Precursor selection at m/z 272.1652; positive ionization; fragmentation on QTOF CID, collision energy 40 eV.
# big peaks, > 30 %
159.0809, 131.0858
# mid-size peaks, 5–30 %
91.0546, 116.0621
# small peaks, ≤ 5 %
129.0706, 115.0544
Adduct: [M+H-NH3]+. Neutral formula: C17H24N2O2. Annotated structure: Cc1ccc(C(=O)NC(C(N)=O)C(C)(C)C)c2c1CCC2.
